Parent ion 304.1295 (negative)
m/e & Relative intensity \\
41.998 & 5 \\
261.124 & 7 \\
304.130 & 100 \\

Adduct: [M-H]-
Formula: C15H19N3O4
Diagnostic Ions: 41.998 = cyanate
Groups: carboxylic acid; amide; pyridine; piperidine
Smiles: NC(=O)c1ccc(C(=O)N2CCC(CCC(=O)O)CC2)nc1
Instrument: Orbitrap ID-X
Collision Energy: NCE 20
